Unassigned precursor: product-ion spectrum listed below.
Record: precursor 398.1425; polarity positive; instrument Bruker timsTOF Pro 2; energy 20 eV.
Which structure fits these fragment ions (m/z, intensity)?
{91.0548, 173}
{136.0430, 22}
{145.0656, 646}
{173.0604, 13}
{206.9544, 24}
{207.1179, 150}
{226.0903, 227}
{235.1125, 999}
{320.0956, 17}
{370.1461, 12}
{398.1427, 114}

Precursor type [M+H]+; M(neutral) = 398.1425 - 1.0073 = 397.1352 Da.
Within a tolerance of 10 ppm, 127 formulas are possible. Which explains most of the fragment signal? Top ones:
C20H17F2N5O2 +0.5 ppm, 99%
C15H23N7O2S2 -0.6 ppm, 100%
C13H25FN5O4PS +0.8 ppm, 100%
C22H23NO4S +1.1 ppm, 99%
C12H21F2N7O4S +2.1 ppm, 100%
Fragment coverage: C22H23NO4S equals C15H23N7O2S2. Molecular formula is C22H23NO4S (+1.1 ppm, RDBE 12).
With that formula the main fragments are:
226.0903 C11H16NO2S+, loss of C11H8O2
145.0656 C10H9O+, loss of C12H15NO3S
91.0548 C7H7+, loss of C15H17NO4S; benzyl/tropylium
Structure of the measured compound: N-benzyl-N-(1,1-dioxo-1lambda6-thiolan-3-yl)-2-(5-methyl-1-benzofuran-3-yl)acetamide, C22H23NO4S, Cc1ccc2occ(CC(=O)N(Cc3ccccc3)C3CCS(=O)(=O)C3)c2c1.
